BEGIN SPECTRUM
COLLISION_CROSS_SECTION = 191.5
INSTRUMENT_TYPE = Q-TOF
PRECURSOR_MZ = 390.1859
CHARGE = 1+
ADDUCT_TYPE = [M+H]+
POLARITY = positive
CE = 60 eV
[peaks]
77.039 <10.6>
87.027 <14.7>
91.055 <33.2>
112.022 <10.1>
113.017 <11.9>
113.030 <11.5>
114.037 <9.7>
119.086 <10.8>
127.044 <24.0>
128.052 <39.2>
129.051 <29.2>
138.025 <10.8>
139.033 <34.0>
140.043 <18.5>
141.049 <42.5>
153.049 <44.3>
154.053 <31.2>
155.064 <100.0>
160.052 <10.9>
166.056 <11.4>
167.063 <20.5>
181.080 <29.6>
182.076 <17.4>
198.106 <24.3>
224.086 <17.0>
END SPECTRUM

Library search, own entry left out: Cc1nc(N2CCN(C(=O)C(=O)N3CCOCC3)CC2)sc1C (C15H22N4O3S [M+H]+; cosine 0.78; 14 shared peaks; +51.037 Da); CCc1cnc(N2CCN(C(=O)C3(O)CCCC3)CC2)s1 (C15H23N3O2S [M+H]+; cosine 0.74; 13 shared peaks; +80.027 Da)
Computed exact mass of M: 389.1773
Which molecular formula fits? C20H27N3O3S
Translate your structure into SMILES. CCc1cnc(N2CCN(C(=O)C(Oc3ccccc3)C(C)(C)O)CC2)s1
